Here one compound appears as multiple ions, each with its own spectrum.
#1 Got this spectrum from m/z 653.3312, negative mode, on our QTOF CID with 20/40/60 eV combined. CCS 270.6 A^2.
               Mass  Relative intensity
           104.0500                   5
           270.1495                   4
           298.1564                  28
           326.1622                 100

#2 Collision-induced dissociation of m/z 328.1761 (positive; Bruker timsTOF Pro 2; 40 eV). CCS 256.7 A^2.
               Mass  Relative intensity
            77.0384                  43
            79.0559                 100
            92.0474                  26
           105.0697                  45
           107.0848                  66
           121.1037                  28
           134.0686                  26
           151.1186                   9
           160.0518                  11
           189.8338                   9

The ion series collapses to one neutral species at 327.1692 from 653.3312 as [2M-H]-; 327.1688 from 328.1761 as [M+H]+.
Give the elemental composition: C17H21N5O2. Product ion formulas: from the [M+H]+ precursor, 107.0848 C8H11+, 105.0697 C8H9+, 79.0559 C6H7+, 77.0384 C6H5+. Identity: 2-{6-oxaspiro[3.5]nonan-7-yl}-N-[3-(1H-1,2,3,4-tetrazol-5-yl)phenyl]acetamide. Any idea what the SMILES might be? O=C(CC1CCC2(CCC2)CO1)Nc1cccc(-c2nnn[nH]2)c1.
